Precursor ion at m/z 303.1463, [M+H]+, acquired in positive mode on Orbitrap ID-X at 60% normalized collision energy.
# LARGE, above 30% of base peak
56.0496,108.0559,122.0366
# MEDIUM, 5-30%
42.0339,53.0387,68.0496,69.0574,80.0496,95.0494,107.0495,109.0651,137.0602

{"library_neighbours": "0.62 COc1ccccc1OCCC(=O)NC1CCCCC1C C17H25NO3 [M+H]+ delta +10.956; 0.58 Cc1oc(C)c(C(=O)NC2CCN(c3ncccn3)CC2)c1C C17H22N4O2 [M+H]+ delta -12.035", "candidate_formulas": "C10H21F3N4OS (+0.7 ppm), C7H20ClFN8O2 (+2.8 ppm), C14H26Cl2F2 (+3.5 ppm), C15H18N4O3 (+3.8 ppm), C11H23FO8 (+4.4 ppm); 15 CHNOPSFCl formulas within 5 ppm", "formula": "C15H18N4O3", "fragments": "137.0602 C8H9O2+, 122.0366 C7H6O2+, 108.0559 C5H6N3+, 56.0496 C3H6N+, 53.0387 C4H5+", "groups": "amide; methoxy; benzene ring", "smiles": "c1cccc(OCC(=O)N2CC(Cn3ccnn3)C2)c1OC"}
